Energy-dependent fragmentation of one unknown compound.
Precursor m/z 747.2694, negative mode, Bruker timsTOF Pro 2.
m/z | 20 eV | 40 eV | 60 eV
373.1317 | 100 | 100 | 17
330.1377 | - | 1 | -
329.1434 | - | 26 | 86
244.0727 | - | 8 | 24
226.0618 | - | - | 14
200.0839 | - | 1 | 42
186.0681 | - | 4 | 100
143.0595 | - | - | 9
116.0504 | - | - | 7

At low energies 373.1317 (C21H17N4O3-) dominates the spectrum; 186.0681 (C10H8N3O-) does so at high energies.
1. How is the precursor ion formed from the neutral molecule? [2M-H]-
2. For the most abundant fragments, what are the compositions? 373.1317 C21H17N4O3-, 329.1434 C20H17N4O-, 244.0727 C12H10N3O3-, 226.0618 C12H8N3O2-, 200.0839 C11H10N3O-, 186.0681 C10H8N3O-
3. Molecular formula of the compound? C21H18N4O3
4. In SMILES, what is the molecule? O=C(NC(Cc1c[nH]c2ccccc12)C(=O)O)c1ccc(-n2cccn2)cc1
5. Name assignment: (2S)-3-(1H-indol-3-yl)-2-{[4-(1H-pyrazol-1-yl)phenyl]formamido}propanoic acid
